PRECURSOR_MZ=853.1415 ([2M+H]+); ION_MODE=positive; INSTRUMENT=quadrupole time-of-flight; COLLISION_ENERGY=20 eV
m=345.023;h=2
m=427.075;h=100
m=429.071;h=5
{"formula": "C16H18N4O6S2"}
